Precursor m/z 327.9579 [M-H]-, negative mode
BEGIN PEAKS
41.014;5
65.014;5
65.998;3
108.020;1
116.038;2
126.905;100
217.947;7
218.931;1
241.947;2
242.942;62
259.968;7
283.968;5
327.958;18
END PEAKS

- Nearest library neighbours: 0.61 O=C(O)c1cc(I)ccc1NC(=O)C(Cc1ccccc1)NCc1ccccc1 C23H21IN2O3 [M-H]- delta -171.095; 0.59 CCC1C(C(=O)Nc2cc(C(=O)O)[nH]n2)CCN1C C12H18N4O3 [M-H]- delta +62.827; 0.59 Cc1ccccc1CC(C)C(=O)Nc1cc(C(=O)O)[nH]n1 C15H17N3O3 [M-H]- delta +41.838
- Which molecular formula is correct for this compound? C10H8IN3O2
- Major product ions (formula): 283.968 C9H7IN3-; 126.905 I-; 65.014 C3HN2-
- Compound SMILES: Nc1nc(Oc2ccc(I)cc2)cc(=O)[nH]1
- Compound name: 2-amino-6-(4-iodophenoxy)-4-pyrimidinol
- MS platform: Orbitrap ID-X, MSn scans merged into one pseudo-MS2
- Which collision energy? stepped or merged NCE 20/30/40/60
